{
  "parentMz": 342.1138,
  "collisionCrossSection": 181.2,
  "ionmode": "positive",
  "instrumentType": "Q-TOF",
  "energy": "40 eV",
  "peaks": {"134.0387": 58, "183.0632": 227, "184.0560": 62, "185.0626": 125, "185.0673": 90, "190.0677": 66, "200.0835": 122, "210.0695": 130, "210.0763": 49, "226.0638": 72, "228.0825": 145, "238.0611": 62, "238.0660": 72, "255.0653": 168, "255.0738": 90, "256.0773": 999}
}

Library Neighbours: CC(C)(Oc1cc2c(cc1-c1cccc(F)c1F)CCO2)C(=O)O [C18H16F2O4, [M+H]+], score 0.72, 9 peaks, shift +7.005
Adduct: [M+H]+
Formula: C19H16FNO4
Smiles: CC(C)(Oc1cc2c(cc1-c1cc(F)cc(C#N)c1)CCO2)C(=O)O
